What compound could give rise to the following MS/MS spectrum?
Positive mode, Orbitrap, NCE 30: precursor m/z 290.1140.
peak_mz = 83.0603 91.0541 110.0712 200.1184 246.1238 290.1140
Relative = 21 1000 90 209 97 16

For [M+H]+ the neutral molecule weighs 290.1140 - 1.0073 = 289.1067.
Got 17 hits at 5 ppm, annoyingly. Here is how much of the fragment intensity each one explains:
C14H15N3O4 +1.6 ppm, 100%
C11H16FN3O5 -2.3 ppm, 100%
C15H11N7 -3.0 ppm, 78%
C9H16ClN7O2 +4.6 ppm, 85%
Parsimony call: C14H15N3O4 (+1.6 ppm, RDBE 9) beats C11H16FN3O5, which covers the fragments equally but needs more heteroatom kinds.
Top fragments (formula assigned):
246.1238 C13H16N3O2+, loss of carbon dioxide (CO2)
200.1184 C12H14N3+, loss of C2H2O4
110.0712 C5H8N3+, loss of C9H8O4; histidine immonium
91.0541 C7H7+, loss of C7H9N3O4; benzyl/tropylium
Substructure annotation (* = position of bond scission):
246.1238 *C(Cc1cnc[nH]1)NC(=O)OCc1ccccc1
110.0712 *NC(*)Cc1cnc[nH]1
91.0541 *Cc1ccccc1
Taken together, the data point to Z-His-OH (C14H15N3O4; O=C(NC(Cc1cnc[nH]1)C(=O)O)OCc1ccccc1).
Assigned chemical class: Amino acids, peptides, and analogues
